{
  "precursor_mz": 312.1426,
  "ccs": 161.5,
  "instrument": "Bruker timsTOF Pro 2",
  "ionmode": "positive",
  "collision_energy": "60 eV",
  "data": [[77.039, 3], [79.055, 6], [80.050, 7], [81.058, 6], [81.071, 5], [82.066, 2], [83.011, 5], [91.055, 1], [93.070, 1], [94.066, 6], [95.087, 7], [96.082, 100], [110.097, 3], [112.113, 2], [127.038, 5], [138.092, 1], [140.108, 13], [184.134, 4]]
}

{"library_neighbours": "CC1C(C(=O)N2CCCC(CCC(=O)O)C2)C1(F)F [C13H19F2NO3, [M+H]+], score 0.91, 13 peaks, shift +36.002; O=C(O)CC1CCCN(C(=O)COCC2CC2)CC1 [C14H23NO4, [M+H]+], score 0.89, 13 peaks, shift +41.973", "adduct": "[M+H]+", "formula": "C13H20F3NO4", "groups": "carboxylic acid, amide, piperidine, trifluoromethyl", "smiles": "CC(OCC(F)(F)F)C(=O)N1CCCC(CCC(=O)O)C1"}
